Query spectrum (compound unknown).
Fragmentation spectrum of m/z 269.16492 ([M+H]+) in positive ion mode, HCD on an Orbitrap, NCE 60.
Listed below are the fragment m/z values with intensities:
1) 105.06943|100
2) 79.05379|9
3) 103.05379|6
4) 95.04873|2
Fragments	105.06943 C8H9+; 103.05379 C8H7+; 79.05379 C6H7+
Formula	C17H20N2O
Class	Benzenoids / Benzene and substituted derivatives
Smiles	O=C(NCCc1ccccc1)NCCc1ccccc1
Name	1,3-Diphenethylurea
